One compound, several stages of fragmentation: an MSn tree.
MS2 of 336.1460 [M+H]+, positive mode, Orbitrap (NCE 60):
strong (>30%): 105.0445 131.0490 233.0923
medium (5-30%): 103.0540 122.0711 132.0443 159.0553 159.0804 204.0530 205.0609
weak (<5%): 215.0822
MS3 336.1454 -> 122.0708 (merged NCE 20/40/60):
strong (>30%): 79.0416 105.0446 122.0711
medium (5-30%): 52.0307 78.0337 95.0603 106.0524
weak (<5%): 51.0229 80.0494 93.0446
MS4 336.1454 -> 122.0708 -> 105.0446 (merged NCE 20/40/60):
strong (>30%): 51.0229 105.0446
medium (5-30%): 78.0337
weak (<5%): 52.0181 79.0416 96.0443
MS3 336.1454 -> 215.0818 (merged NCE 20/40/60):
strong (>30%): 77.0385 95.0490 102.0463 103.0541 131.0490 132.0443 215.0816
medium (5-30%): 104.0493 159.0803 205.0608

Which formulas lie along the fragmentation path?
C18H18N5O2+ -(C12H10N2O2)-> C6H8N3+ -(H3N)-> C6H5N2+
C18H18N5O2+ -(C6H7N3)-> C12H11N2O2+
Q: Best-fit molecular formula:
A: C18H17N5O2
Q: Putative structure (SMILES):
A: CCOc1cccc(-c2cc(C(=O)NN=Cc3cccnc3)[nH]n2)c1
Q: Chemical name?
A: 3-(3-ethoxyphenyl)-N'-(3-pyridinylmethylene)-1H-pyrazole-5-carbohydrazide
